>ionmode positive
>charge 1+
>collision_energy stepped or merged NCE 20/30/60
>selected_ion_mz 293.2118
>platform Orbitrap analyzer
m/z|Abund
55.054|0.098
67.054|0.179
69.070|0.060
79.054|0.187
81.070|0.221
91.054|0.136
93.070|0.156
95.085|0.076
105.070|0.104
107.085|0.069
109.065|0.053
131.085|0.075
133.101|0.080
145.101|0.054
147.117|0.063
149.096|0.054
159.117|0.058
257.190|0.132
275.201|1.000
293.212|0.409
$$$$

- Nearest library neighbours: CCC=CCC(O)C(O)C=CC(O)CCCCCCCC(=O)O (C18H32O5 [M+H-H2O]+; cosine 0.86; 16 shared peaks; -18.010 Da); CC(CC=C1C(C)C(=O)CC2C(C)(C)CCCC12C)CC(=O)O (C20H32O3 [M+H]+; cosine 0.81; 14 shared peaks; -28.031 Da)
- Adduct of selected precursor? [M+H]+
- Formula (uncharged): C18H28O3
